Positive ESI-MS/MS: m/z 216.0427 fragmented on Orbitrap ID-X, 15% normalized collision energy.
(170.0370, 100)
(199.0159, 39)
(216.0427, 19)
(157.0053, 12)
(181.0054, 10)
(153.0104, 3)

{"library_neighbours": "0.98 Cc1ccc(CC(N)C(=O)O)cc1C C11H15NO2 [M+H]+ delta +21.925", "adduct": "[M+H]+", "formula": "C9H10ClNO3", "precursor_ion": "C9H11ClNO3+", "fragments": "199.0159 C9H8ClO3+, 181.0054 C9H6ClO2+, 170.0370 C8H9ClNO+, 153.0104 C8H6ClO+", "rdbe": "5", "class": "Amino acids, peptides, and analogues", "np_class": "Amino acids and Peptides; Small peptides", "smiles": "NC(Cc1ccc(O)c(Cl)c1)C(=O)O", "name": "3-Chloro-L-tyrosine", "reported_from": "Homo sapiens"}
